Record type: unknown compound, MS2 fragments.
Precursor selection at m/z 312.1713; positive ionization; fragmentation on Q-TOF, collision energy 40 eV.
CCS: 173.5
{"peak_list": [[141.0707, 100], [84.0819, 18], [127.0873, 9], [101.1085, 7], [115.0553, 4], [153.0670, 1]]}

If [M+H]+ is correct, the neutral compound is 312.1713 - 1.0073 = 311.1640 Da.
Taking C18H21N3O2 from the 26 candidates at 10 ppm (+2.1 ppm error, RDBE 10).
Candidate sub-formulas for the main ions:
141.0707 C11H9+, loss of C7H13N3O2
127.0873 C6H11N2O+, loss of C12H11NO
101.1085 C5H13N2+, loss of C13H9NO2
84.0819 C5H10N+, loss of C13H12N2O2; tetrahydropyridinium (piperidine type)
Structural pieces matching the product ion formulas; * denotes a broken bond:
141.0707 *Cc1cccc2ccccc12
101.1085 *NC1CCN(*)CC1
84.0819 *C1CCN(*)CC1
Solution: {1-[2-(naphthalen-1-yl)acetyl]piperidin-4-yl}urea (C18H21N3O2), SMILES NC(=O)NC1CCN(C(=O)Cc2cccc3ccccc23)CC1.
